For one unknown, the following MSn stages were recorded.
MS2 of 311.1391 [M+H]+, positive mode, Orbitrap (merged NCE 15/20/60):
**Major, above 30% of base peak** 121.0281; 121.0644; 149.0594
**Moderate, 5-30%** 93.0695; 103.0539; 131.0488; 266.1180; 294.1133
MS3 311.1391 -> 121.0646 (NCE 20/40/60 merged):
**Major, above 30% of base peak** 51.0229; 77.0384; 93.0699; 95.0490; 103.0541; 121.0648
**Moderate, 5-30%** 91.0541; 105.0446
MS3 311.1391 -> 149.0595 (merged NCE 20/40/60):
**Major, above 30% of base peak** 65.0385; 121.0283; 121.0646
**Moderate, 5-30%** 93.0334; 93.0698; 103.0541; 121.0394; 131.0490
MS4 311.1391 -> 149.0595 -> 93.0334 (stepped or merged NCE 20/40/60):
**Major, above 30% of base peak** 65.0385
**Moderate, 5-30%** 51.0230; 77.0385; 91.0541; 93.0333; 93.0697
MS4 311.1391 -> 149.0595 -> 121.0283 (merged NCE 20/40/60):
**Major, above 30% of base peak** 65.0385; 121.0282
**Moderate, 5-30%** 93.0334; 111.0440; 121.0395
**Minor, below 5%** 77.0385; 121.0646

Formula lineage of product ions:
C18H19N2O3+ -(C10H10N2O2)-> C8H9O+
C18H19N2O3+ -(C9H10N2O)-> C9H9O2+ -(C3H4O)-> C6H5O+
C18H19N2O3+ -(C9H10N2O)-> C9H9O2+ -(C2H4)-> C7H5O2+
{"formula": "C18H18N2O3", "smiles": "CCOc1ccccc1C(=O)N1c2ccccc2CC1C(N)=O"}
